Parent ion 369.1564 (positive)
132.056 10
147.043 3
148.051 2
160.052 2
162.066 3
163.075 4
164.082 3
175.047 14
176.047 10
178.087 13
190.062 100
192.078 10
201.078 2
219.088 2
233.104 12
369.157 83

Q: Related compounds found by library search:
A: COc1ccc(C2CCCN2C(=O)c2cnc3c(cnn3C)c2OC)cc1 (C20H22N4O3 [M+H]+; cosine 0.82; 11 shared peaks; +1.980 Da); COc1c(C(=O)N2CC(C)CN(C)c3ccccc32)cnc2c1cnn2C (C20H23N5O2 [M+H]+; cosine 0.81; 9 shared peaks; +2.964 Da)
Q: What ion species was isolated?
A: [M+H]+
Q: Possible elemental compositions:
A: C19H20N4O4 (+1.8 ppm), C14H21ClN8O2 (+4.1 ppm), C16H21F5N2O2 (-8.7 ppm); 83 CHNOPSFCl formulas within 10 ppm
Q: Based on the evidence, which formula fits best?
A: C19H20N4O4
Q: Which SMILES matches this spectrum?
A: COc1ccc2c(c1)OCCN(C(=O)c1cnc3c(cnn3C)c1OC)C2
Q: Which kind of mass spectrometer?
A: Bruker timsTOF Pro 2
Q: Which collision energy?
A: 20/40/60 eV combined
Q: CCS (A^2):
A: 185.7
